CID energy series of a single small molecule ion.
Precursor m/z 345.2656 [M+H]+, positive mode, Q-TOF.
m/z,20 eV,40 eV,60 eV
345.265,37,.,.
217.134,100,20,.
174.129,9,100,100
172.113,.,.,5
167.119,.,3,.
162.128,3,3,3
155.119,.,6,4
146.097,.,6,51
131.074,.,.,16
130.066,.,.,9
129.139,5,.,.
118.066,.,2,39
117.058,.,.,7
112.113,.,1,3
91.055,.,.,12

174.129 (C12H16N+) becomes the base peak at high energy, while 217.134 (C13H17N2O+) holds that role at low energy.
Q: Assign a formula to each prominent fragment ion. 217.134 C13H17N2O+, 174.129 C12H16N+, 146.097 C10H12N+, 131.074 C9H9N+, 118.066 C8H8N+, 91.055 C7H7+
Predicted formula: C20H32N4O
SMILES: NCCC1CCCN(C(=O)NCc2ccccc2N2CCCCC2)C1
Can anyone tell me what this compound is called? 3-(2-aminoethyl)-N-{[2-(piperidin-1-yl)phenyl]methyl}piperidine-1-carboxamide
